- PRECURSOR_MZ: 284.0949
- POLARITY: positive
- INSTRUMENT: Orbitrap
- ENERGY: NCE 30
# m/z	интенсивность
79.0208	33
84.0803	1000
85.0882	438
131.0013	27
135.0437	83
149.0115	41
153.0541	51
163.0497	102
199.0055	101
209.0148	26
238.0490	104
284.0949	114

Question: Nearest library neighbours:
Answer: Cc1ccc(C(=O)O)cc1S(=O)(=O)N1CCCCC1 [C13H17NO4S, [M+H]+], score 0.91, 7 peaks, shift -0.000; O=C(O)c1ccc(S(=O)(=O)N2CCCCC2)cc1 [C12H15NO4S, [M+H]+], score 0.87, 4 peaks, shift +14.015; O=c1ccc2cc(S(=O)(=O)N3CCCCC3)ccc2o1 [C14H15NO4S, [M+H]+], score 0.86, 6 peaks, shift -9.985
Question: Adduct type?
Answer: [M+H]+
Question: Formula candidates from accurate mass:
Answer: C13H17NO4S (-0.7 ppm), C11H11F2N5O2 (-1.6 ppm), C7H18N5O3PS (+2.9 ppm), C12H15FN3O2P (-3.4 ppm), C10H18FNO5S (-4.8 ppm); 13 CHNOPSFCl formulas within 5 ppm
Question: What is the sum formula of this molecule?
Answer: C13H17NO4S
Question: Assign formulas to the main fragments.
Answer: 199.0055 C8H7O4S+; 135.0437 C8H7O2+; 85.0882 C5H11N+; 84.0803 C5H10N+
Question: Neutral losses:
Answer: C5H11N (piperidine) to 199.0055
Question: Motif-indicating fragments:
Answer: 84.0803 = tetrahydropyridinium (piperidine type)
Question: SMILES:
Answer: Cc1ccc(S(=O)(=O)N2CCCCC2)cc1C(=O)O
